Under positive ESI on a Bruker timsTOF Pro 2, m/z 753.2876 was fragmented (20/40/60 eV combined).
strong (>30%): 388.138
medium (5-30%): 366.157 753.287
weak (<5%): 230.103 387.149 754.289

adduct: [2M+Na]+
neutral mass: 365.1488
formula: C19H19N5O3
rdbe: 13
groups: amide; benzene ring; pyrrolidine; pyrimidine
smiles: n1ccc(C)n2nc(C(=O)N3CCCC3c3ccc4c(c3)OCCO4)nc12
name: 2-(2,3-dihydro-1,4-benzodioxin-6-yl)-1-{7-methyl-[1,2,4]triazolo[1,5-a]pyrimidine-2-carbonyl}pyrrolidine
